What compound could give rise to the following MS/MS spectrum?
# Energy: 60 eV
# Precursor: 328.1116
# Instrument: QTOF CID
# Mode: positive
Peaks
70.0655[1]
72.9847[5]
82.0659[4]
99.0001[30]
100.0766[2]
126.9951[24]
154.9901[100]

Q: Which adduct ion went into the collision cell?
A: [M+H]+
Q: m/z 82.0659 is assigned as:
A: C5H8N+
Q: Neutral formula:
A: C16H19ClFNO3
Q: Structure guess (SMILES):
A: O=C(c1ccc(OC2CCC2)cc1Cl)N1CCC(F)(CO)C1
